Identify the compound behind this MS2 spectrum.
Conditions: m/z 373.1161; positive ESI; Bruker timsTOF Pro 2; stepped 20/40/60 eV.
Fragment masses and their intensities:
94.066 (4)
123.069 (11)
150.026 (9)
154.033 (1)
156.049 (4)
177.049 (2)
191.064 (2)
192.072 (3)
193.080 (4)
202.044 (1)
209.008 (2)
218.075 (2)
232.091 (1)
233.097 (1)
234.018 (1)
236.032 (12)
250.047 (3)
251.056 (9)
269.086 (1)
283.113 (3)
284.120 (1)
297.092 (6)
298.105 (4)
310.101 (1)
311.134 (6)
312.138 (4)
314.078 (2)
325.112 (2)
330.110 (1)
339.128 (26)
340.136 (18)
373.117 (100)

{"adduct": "[M+H]+", "formula": "C18H20N4OS2", "rdbe": "11", "groups": "aniline nitrogen, thioether, pyridine, thiophene, pyrimidine", "smiles": "CC1CCc2c(sc3nc(SCc4ccn(C)c(=O)c4)nc(N)c23)C1"}
